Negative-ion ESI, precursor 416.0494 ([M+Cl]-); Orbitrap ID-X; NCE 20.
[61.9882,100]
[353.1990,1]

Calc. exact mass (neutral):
381.0804
Formula:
C16H14ClF2N5O2
Double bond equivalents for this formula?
11
